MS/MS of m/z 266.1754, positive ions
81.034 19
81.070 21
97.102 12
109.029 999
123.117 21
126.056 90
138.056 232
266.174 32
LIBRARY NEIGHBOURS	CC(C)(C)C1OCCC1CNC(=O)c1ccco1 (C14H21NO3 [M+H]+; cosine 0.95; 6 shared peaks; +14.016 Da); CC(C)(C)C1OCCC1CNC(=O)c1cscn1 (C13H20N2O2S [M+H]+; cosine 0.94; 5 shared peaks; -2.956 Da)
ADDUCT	[M+H]+
FORMULA	C15H23NO3
FRAGMENTS	138.056 C7H8NO2+, 126.056 C6H8NO2+, 109.029 C6H5O2+
SMILES	O1CCC(CNC(=O)c2occc2C)C1C(C)(C)C
INSTRUMENT	Bruker timsTOF Pro 2
COLLISION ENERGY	20/40/60 eV combined
CCS	159.4
